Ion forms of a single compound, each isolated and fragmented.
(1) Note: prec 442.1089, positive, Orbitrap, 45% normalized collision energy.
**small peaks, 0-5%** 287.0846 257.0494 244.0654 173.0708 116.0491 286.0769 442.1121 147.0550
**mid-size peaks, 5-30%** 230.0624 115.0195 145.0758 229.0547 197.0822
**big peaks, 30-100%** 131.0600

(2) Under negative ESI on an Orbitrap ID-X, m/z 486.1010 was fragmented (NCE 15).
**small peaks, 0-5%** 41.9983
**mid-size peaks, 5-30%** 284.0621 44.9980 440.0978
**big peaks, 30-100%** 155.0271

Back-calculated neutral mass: 441.1016 from 442.1089 as [M+H]+, 441.1028 from 486.1010 as [M+HCOO]-.
Q: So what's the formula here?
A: C21H20ClN5O2S
Q: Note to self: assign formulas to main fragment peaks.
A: from the [M+HCOO]- precursor, 155.0271 C8H8ClO-
Q: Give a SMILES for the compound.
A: Cc1cc(C)c(OCC(=O)NCc2ccc(-c3nn4c(C)nnc4s3)cc2)c(Cl)c1
